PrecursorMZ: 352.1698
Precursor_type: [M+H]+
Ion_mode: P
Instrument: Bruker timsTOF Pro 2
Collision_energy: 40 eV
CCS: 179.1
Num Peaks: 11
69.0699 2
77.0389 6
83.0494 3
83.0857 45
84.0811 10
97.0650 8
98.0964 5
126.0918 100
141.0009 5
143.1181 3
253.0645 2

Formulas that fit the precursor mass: C14H26FN3O4S (-0.8 ppm), C14H23F6NO2 (-2.2 ppm), C17H25N3O3S (+2.5 ppm), C14H24ClF2N5O (-3.5 ppm), C19H26ClNO3 (+6.8 ppm); 49 CHNOPSFCl formulas within 10 ppm. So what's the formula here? C17H25N3O3S. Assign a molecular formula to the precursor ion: C17H26N3O3S+. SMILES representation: CC1CCN(C(=O)N2CCN(S(=O)(=O)c3ccccc3)CC2)CC1.
